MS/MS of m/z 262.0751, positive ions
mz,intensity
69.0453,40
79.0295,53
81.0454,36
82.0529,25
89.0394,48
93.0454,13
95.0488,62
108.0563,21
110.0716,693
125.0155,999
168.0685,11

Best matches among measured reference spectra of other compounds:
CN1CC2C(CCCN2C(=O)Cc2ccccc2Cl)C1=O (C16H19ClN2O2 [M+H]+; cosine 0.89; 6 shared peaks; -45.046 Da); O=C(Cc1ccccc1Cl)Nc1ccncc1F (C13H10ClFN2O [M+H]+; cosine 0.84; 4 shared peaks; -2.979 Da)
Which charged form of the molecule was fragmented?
[M+H]+
Empirical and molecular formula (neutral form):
C13H12ClN3O
Note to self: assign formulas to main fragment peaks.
125.0155 C7H6Cl+; 110.0716 C5H8N3+; 79.0295 C4H3N2+
If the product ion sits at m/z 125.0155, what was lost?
C6H7N3O
Motif-indicating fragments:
125.0155 = chlorobenzyl
Please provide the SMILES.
CN(C(=O)Cc1cccc(Cl)c1)c1cnccn1
Instrument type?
Bruker timsTOF Pro 2
Which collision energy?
40 eV
CCS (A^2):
160.8
